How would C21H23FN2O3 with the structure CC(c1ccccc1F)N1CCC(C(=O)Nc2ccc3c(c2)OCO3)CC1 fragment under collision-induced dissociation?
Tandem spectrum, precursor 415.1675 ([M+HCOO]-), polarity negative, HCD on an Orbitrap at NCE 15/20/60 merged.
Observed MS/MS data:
    44.9977/926 "CHO2-"
    107.0372/61 "C6H5NO-"
    134.0242/337 "C7H4NO2-"
    217.0976/72 "C12H13N2O2-"
    369.1617/1000 "C21H22FN2O3-"
